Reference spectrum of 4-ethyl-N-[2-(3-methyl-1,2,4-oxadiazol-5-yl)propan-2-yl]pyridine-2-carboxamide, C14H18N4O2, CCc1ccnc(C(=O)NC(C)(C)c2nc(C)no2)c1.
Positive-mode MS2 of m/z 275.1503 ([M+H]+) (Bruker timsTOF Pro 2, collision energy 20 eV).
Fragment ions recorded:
tall, 30-100% | 191.119
medium, 5-30% | 151.087; 134.061; 275.151; 106.066
short, 0-5% | 133.076; 125.072; 152.081
Ion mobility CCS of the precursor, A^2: 168.7
